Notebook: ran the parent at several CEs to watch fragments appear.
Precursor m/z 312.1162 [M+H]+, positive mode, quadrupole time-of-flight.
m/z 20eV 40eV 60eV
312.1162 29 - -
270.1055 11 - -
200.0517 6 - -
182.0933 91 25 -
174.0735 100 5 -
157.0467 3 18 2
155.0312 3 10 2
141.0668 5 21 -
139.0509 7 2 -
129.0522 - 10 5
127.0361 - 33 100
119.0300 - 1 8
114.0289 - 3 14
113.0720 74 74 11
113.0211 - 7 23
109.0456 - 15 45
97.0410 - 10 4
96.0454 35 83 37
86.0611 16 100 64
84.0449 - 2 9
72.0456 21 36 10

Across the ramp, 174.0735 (C8H10F2NO+) is the base peak at the low end and 127.0361 (C7H5F2+) at the high end.
Fragments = 270.1055 C12H14F2N3O2+; 174.0735 C8H10F2NO+; 157.0467 C8H7F2O+; 155.0312 C8H5F2O+; 129.0522 C7H7F2+; 127.0361 C7H5F2+; 113.0720 C5H9N2O+; 113.0211 C6H3F2+
Formula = C14H15F2N3O3
Smiles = c1(F)ccc(OCCNC(=O)Nc2c(C)noc2C)cc1F
Name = 1-[2-(3,4-difluorophenoxy)ethyl]-3-(3,5-dimethyl-1,2-oxazol-4-yl)urea
